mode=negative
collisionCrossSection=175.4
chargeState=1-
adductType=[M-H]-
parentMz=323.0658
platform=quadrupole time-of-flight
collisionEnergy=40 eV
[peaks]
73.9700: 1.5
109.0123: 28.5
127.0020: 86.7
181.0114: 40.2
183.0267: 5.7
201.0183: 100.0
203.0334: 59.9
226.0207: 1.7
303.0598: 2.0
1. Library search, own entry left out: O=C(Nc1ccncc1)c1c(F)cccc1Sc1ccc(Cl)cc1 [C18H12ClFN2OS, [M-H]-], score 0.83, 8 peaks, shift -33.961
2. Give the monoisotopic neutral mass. 324.0733
3. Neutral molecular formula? C18H13FN2OS
4. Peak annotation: 203.0334 C12H8FS-; 201.0183 C12H6FS-; 183.0267 C12H7S-; 181.0114 C12H5S-; 127.0020 C6H4FS-; 109.0123 C6H5S-
5. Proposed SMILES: O=C(Nc1ccncc1)c1c(F)cccc1Sc1ccccc1
